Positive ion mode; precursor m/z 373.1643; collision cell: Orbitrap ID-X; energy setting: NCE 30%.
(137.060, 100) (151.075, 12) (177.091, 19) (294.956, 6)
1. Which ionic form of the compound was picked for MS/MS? [M+H]+
2. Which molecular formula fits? C21H24O6
3. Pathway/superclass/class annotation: Shikimates and Phenylpropanoids > Lignans
4. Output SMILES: COc1cc(CC2C(=O)OCC2Cc2ccc(OC)c(OC)c2)ccc1O
5. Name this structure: Arctigenin
6. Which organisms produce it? Arctium lappa, Forsythia viridissima, Torreya nucifera, Saussurea salicifolia and 40 more
